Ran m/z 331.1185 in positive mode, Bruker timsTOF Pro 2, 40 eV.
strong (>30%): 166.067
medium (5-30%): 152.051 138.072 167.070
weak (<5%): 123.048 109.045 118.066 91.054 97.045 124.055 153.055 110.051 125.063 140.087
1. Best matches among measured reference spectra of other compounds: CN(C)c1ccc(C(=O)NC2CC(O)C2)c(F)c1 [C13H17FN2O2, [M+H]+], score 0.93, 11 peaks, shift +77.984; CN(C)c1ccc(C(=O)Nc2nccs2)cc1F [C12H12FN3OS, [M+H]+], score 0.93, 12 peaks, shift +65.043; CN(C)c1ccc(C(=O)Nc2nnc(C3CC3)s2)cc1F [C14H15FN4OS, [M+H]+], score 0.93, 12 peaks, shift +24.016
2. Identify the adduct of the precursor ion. [M+H]+
3. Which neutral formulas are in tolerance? C11H24ClN2O5P (+0.3 ppm), C14H14F4N4O (+2.6 ppm), C11H21ClF2N4OS (+5.9 ppm), C11H19ClN8S (-9.0 ppm); 67 CHNOPSFCl formulas within 10 ppm
4. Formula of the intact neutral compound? C14H14F4N4O
5. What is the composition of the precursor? C14H15F4N4O+
6. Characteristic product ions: 109.045 = fluorobenzyl
7. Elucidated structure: N(C)(C)c1ccc(C(=O)Nc2cnn(CC(F)(F)F)c2)cc1F
